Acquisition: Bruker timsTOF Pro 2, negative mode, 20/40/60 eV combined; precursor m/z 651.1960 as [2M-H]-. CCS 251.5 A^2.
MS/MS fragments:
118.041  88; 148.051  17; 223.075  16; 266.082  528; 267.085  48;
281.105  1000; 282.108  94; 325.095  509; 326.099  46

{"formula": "C16H14N4O4", "fragments": "325.095 C16H13N4O4-; 281.105 C15H13N4O2-; 118.041 C6H4N3-", "groups": "carboxylic acid; amide; methoxy; benzene ring; pyridine", "name": "2-(4-methoxyphenyl)-2-({[1,2,4]triazolo[4,3-a]pyridin-6-yl}formamido)acetic acid", "smiles": "c1cc2nncn2cc1C(=O)NC(C(=O)O)c1ccc(OC)cc1"}
